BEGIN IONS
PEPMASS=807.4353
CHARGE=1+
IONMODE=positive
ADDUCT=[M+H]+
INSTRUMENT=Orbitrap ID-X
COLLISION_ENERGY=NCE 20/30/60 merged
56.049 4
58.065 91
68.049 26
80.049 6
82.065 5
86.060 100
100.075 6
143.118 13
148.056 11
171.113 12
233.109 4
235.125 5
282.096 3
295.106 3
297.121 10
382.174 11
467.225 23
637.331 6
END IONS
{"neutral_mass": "806.4291", "fragments": "467.225 C26H29F2N4O2+, 382.174 C22H22F2N3O+, 171.113 C8H15N2O2+, 148.056 C9H7FN+, 143.118 C7H15N2O+, 86.060 C4H8NO+, 68.049 C4H6N+, 58.065 C3H8N+", "formula": "C42H56F2N8O6", "smiles": "CCC(NC(=O)C(C)NC)C(=O)N1CC(O)CC1Cc1c(-c2[nH]c3cc(F)ccc3c2CC2CC(O)CN2C(=O)C(CC)NC(=O)C(C)NC)[nH]c2cc(F)ccc12", "name": "Birinapant"}
